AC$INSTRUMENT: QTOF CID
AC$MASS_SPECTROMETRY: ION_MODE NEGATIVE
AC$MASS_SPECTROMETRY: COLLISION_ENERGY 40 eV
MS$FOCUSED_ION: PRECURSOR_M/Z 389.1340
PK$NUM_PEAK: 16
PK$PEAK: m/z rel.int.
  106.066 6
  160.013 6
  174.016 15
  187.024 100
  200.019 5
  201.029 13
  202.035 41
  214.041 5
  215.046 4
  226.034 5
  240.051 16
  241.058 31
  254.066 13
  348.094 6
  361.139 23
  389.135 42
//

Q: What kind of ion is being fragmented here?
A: [M-H]-
Q: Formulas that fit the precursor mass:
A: C18H17F3N6O (-0.8 ppm), C23H19F5 (+1.5 ppm), C20H18N6O3 (-7.1 ppm), C14H21F2N6O3P (+8.2 ppm); 136 CHNOPSFCl formulas within 10 ppm
Q: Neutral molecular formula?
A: C18H17F3N6O
Q: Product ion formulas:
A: 361.139 C17H16F3N6-, 254.066 C10H7F3N5-, 240.051 C9H5F3N5-, 226.034 C8H3F3N5-, 202.035 C6H3F3N5-, 200.019 C6HF3N5-, 187.024 C6H2F3N4-, 106.066 C7H8N-
Q: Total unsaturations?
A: 12
Q: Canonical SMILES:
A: Cc1ccc(N2CCCC(Nc3cc(C(F)(F)F)nc4ncnn34)C2=O)cc1
